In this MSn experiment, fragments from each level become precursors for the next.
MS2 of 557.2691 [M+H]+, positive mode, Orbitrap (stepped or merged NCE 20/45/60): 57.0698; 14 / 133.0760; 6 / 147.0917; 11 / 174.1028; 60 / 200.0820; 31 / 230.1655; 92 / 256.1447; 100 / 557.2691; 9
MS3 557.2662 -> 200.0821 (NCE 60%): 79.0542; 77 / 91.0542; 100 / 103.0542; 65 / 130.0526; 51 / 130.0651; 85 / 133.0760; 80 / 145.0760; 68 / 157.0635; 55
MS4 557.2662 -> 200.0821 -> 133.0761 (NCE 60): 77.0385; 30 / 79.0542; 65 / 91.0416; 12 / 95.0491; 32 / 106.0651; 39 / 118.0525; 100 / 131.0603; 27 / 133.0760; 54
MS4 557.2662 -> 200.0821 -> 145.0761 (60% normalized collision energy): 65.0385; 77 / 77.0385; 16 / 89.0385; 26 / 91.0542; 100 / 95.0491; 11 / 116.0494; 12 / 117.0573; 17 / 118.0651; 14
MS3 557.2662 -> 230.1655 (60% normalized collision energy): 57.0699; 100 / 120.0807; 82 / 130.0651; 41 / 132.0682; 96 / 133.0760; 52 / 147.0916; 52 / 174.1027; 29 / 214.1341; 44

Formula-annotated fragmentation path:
C31H34FN6O3+ -(C20H24FN3O2)-> C11H10N3O+ -(C3HNO)-> C8H9N2+
C31H34FN6O3+ -(C20H24FN3O2)-> C11H10N3O+ -(C2HNO)-> C9H9N2+
C31H34FN6O3+ -(C17H14FN3O3)-> C14H20N3+
Chemical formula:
C31H33FN6O3
State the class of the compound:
Organoheterocyclic compounds > Azoles > Pyrazoles
Give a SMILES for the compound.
Cc1ccc(-n2nc(C(C)(C)C)cc2NC(=O)NCc2cc(F)ccc2Oc2ccc3c(cnn3CCO)c2)cc1
Exam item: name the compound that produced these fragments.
Pexmetinib
